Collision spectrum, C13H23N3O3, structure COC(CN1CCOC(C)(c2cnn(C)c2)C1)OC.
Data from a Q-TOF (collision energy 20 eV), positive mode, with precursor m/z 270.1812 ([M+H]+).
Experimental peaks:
95.061=0.04;98.061=0.07;121.077=0.04;123.092=0.05;139.087=0.14;147.090=0.03;153.103=0.25;156.103=0.26;188.128=0.12;206.129=0.83
238.156=1.00;270.182=0.31
